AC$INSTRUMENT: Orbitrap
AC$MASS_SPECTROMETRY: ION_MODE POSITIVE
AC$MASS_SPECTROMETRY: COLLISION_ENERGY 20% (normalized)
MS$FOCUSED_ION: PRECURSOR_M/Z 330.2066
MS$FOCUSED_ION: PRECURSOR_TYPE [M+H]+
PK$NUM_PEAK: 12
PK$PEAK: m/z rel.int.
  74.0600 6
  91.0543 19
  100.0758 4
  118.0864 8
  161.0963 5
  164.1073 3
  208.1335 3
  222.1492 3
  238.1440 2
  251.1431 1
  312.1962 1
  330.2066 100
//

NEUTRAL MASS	329.1991
FORMULA	C20H27NO3
FRAGMENTS	161.0963 C11H13O+; 118.0864 C5H12NO2+; 100.0758 C5H10NO+; 91.0543 C7H7+; 74.0600 C3H8NO+
SMILES	Cc1ccc(OCC(O)CN(CCO)Cc2ccccc2)c(C)c1
